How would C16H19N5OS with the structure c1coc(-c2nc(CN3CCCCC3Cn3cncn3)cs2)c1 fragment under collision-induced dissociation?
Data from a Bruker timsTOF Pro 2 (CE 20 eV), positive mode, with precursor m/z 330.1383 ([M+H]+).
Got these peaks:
98.097 : 4, 164.017 : 12,
261.106 : 100, 263.103 : 6,
330.139 : 44
CCS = 174.8
